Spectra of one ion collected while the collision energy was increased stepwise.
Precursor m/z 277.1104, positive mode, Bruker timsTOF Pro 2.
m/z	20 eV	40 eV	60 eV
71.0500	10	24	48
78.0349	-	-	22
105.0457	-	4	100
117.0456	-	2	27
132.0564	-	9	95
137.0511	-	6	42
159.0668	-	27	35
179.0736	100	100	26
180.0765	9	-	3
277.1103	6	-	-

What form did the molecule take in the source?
[M+H]+
Product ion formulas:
179.0736 C8H8FN4+, 159.0668 C8H7N4+, 71.0500 C4H7O+
Which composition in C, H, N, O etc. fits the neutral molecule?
C13H13FN4O2
Molecular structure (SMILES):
O1CCCC1C(=O)Nc1cccc(F)c1-c1nc[nH]n1
